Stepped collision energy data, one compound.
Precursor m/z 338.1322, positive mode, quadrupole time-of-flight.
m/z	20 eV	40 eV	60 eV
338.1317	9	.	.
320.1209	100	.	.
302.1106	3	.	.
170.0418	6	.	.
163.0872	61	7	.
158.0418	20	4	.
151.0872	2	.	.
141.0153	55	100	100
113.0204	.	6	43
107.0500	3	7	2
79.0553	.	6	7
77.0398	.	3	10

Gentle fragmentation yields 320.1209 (C16H16F2N3O2+) as the main ion, while stronger fragmentation makes 141.0153 (C7H3F2O+) the main ion.
Adduct: [M+H]+
Fragments: 320.1209 C16H16F2N3O2+, 158.0418 C7H6F2NO+, 141.0153 C7H3F2O+, 113.0204 C6H3F2+
Formula: C16H17F2N3O3
Smiles: Cc1noc(C2CC(O)C(CNC(=O)c3ccc(F)cc3F)C2)n1
Name: 2,4-difluoro-N-{[(1R,2R,4S)-2-hydroxy-4-(3-methyl-1,2,4-oxadiazol-5-yl)cyclopentyl]methyl}benzamide
